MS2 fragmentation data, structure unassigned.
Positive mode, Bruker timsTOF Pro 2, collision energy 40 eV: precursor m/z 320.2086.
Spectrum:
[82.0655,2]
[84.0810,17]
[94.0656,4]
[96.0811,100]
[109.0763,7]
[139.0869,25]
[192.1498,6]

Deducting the [M+H]+ adduct from the precursor gives 320.2086 - 1.0073 = 319.2013 Da.
Of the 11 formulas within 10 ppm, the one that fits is C16H25N5O2 (+1.6 ppm, RDBE 7).
Annotated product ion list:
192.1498 C11H18N3+, loss of C5H8N2O2
109.0763 C6H9N2+, loss of C10H17N3O2
96.0811 C6H10N+, loss of C10H16N4O2
94.0656 C6H8N+, loss of C10H18N4O2
84.0810 C5H10N+, loss of C11H16N4O2
Observed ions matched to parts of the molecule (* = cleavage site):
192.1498 *CN1CCCC1Cn1nc(C)cc1C
109.0763 *Cn1nc(C)cc1C
96.0811 *CC1CCCN1C*
94.0656 *CC1CCCN1C*
The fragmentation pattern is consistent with COCCc1noc(CN2CCCC2Cn2nc(C)cc2C)n1, formula C16H25N5O2.
Record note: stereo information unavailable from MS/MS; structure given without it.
